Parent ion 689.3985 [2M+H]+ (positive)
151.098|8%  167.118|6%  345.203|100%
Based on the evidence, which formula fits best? C17H24N6O2
What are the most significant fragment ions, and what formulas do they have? 345.203 C17H25N6O2+; 167.118 C9H15N2O+; 151.098 C7H11N4+
Proposed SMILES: COCCN(Cc1ccccn1)C(=O)C1Cn2c(C)nnc2CN1C
MS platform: Bruker timsTOF Pro 2
Collision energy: 40 eV
Collision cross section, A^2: 276.4
